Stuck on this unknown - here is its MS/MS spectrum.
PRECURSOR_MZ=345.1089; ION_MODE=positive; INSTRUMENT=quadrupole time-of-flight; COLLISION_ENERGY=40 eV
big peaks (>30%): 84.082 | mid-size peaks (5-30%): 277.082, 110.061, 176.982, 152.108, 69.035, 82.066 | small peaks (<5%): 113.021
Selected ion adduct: [M+H]+
How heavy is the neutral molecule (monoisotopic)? 344.1006
Precursor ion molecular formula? C15H19F2N2O3S+
Fragment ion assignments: 277.082 C11H15F2N2O2S+; 176.982 C6H3F2O2S+; 84.082 C5H10N+
Which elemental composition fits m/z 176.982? C6H3F2O2S+
To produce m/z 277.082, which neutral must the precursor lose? C4H4O
Diagnostic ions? 84.082 = tetrahydropyridinium (piperidine type)
Assigned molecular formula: C15H18F2N2O3S
Rings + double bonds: 7
Functional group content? amide, sulfonamide, benzene ring, piperidine, aryl fluoride
Connectivity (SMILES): O=C(C1CC1)N1CCC(NS(=O)(=O)c2cccc(F)c2F)CC1
